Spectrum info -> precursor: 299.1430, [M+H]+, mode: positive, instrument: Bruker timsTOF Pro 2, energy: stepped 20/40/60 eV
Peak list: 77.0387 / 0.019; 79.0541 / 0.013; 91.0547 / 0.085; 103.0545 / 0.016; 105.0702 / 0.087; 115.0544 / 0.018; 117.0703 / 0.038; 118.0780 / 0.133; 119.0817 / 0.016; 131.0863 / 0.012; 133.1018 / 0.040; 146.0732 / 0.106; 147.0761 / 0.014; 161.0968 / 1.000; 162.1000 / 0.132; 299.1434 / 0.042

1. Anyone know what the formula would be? C14H22N2O3S
2. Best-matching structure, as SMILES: C(=O)(NCCNS(C)(=O)=O)c1ccc(C(C)(C)C)cc1
